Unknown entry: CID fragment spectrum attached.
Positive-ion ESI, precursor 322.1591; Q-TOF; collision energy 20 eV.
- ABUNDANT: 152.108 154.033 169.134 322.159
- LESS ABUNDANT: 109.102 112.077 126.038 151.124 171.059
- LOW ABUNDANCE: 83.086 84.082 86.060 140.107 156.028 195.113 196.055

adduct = [M+H]+
neutral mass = 321.1511
precursor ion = C16H24N3O2S+
fragments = 169.134 C9H17N2O+; 126.038 C6H8NS+; 109.102 C8H13+
formula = C16H23N3O2S
rdbe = 7
groups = thiazole
smiles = CCc1nc(Cc2nc(C3CCOC3C(C)(C)C)no2)cs1
